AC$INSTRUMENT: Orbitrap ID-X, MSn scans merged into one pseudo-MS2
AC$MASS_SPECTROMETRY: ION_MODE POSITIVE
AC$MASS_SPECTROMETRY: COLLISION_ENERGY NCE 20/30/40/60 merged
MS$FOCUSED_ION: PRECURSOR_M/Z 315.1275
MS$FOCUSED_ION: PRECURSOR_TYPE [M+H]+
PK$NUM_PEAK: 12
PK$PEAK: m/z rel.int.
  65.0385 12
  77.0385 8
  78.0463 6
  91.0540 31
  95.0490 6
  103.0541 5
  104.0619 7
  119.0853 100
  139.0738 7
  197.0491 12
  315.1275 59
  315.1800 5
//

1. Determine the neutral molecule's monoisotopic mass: 314.1201
2. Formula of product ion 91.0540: C7H7+
3. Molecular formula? C16H18N4OS
4. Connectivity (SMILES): Cc1ccc(C)c(CSc2n[nH]c3nc(=O)c(C)c(C)n23)c1
